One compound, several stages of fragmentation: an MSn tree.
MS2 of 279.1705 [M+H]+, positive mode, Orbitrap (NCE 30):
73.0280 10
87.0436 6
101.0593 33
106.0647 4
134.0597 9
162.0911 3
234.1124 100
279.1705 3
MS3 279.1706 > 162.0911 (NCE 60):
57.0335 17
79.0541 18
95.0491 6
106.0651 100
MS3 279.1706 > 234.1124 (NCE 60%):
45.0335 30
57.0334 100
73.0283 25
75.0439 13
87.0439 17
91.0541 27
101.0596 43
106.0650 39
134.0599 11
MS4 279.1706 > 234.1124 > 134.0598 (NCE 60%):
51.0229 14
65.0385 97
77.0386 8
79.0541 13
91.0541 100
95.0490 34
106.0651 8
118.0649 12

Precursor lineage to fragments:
C15H23N2O3+ -(C5H11NO2)-> C10H12NO+
C15H23N2O3+ -(C2H7N)-> C13H16NO3+ -(C5H8O2)-> C8H8NO+
Top-ranked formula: C15H22N2O3
Structure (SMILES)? CCNCc1ccccc1NC(=O)C1OCCOC1C
